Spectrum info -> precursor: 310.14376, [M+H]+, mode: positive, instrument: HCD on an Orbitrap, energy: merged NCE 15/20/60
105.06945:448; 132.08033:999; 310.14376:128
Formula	C19H19NO3
Fragments	132.08033 C9H10N+; 105.06945 C8H9+
Rdbe	11
Smiles	O=C(CCN1Cc2ccccc2C1)c1ccc2c(c1)OCCO2
Name	1-(2,3-dihydro-1,4-benzodioxin-6-yl)-3-(1,3-dihydro-2H-isoindol-2-yl)-1-propanone
